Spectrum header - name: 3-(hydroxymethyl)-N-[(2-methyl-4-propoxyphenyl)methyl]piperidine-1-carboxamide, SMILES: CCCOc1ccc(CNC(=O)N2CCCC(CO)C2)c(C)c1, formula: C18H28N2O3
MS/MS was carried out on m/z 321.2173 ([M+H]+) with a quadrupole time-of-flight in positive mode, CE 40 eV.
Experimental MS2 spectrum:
77.0392|3 "C6H5+"; 81.0700|6 "C6H9+"; 88.0399|26; 91.0551|2 "C7H7+"; 98.0974|28 "C6H12N+"; 105.0704|6 "C8H9+"; 116.1081|3 "C6H14NO+"; 121.0657|100 "C8H9O+"; 124.0759|3 "C7H10NO+"; 135.0812|6 "C9H11O+"; 142.0872|65 "C7H12NO2+"; 163.1126|13 "C11H15O+"
Collision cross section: 184.9
